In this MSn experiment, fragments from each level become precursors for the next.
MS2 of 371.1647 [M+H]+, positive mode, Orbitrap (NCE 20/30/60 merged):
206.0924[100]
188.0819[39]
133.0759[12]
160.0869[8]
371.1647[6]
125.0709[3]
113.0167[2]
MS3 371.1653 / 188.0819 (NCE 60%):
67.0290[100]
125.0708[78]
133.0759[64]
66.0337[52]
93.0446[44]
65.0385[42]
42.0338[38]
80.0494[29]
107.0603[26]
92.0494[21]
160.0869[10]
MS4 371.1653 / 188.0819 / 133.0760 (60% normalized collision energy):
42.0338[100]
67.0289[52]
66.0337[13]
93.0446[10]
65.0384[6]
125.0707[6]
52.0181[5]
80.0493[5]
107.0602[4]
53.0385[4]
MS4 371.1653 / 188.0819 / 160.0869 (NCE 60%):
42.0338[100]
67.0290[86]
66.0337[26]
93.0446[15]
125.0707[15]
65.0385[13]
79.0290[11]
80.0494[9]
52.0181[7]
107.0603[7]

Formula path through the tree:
C18H23N6OS+, minus C8H13N3S gives C10H10N3O+, minus C2HNO gives C8H9N2+
C18H23N6OS+, minus C8H13N3S gives C10H10N3O+, minus CO gives C9H10N3+
{"formula": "C18H22N6OS", "smiles": "Cc1cc(C)n2nc(C)c(C(=O)NC3CCN(c4nccs4)CC3)c2n1"}
